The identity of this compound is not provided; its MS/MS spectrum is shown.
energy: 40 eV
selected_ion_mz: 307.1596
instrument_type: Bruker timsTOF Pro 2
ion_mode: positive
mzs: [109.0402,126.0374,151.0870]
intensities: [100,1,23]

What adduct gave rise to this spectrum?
[M+H]+
Mass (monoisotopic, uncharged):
306.1514
Determine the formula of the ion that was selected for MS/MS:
C15H23N4OS+
What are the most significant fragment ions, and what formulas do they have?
151.0870 C8H11N2O+; 109.0402 C5H5N2O+
What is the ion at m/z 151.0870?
C8H11N2O+
To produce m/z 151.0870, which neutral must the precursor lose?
C7H12N2S
Elemental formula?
C15H22N4OS
Rings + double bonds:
7
Substructures:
amide; pyrazole; thiazole
Structural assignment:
CCc1cnc(CN(C)C(=O)c2cn(C(C)C)nc2C)s1
